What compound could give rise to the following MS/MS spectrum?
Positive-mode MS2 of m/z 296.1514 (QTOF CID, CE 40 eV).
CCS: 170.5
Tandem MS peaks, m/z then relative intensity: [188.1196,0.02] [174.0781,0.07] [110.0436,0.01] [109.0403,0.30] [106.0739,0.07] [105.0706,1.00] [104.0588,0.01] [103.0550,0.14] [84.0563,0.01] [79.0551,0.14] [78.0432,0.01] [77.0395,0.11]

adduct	[M+H]+
formula	C16H17N5O
smiles	Cc1cc(C(=O)Nc2ccnn2CCc2ccccc2)[nH]n1
